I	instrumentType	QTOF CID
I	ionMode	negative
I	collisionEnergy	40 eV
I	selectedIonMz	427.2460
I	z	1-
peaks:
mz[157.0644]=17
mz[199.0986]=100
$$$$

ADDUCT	[M+HCOO]-
CANDIDATE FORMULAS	C21H30N6O (-0.8 ppm), C26H32F2 (+1.5 ppm), C13H32ClFN10 (-1.6 ppm), C19H39ClO5 (-2.1 ppm), C21H35FN2OS (+6.2 ppm); 37 CHNOPSFCl formulas within 10 ppm
FORMULA	C21H30N6O
PRECURSOR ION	C22H31N6O3-
SMILES	CCCN1CCC(CNC(=O)N2CCn3c(nnc3-c3ccccc3)C2)CC1
